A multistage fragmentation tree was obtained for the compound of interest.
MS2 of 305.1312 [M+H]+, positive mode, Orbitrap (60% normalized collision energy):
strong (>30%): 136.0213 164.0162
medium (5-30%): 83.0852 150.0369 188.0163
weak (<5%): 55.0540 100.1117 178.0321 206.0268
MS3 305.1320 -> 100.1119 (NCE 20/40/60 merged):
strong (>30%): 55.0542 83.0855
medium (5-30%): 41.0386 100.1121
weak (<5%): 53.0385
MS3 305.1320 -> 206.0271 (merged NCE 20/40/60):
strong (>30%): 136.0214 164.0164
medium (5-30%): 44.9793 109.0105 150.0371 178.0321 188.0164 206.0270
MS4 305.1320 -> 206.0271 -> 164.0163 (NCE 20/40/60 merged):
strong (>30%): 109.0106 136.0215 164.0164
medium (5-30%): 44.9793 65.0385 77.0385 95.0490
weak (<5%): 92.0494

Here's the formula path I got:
C16H21N2O2S+ -(C10H7NO2S)-> C6H14N+
C16H21N2O2S+ -(C6H13N)-> C10H8NO2S+ -(C2H2O)-> C8H6NOS+
Give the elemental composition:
C16H20N2O2S
Connectivity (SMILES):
O=C(CC1Sc2ccccc2NC1=O)NC1CCCCC1
